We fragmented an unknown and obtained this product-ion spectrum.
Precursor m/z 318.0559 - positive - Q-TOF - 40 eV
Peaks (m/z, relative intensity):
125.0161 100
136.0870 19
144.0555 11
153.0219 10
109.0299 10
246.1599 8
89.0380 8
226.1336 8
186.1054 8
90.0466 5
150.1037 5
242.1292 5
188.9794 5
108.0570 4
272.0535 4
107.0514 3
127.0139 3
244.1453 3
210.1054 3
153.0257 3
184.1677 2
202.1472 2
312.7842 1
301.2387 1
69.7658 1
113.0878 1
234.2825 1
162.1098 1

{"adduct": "[M+H]+", "formula": "C13H16ClNO4S", "smiles": "Cc1ccc(Cl)c(S(=O)(=O)N2CCCC2(C)C(=O)O)c1"}
